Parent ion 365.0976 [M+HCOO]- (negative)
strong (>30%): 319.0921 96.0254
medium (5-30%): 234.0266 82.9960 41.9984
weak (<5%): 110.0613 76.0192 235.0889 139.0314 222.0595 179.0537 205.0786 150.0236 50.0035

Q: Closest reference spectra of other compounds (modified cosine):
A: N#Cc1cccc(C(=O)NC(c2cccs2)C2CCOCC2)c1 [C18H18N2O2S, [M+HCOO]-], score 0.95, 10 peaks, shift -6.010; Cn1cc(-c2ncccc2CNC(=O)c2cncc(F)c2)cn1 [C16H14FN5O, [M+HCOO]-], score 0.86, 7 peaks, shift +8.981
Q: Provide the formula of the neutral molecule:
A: C16H17FN2O2S
Q: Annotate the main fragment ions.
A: 319.0921 C16H16FN2O2S-; 235.0889 C12H12FN2O2-; 234.0266 C11H7FN2OS-; 110.0613 C6H8NO-; 96.0254 C5H3FN-; 82.9960 C4H3S-; 76.0192 C5H2N-; 41.9984 CNO-
Q: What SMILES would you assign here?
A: O=C(NC(c1cccs1)C1CCOCC1)c1cncc(F)c1
Q: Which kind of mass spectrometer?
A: Orbitrap ID-X, MSn scans merged into one pseudo-MS2
Q: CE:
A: merged NCE 15/20/40/60
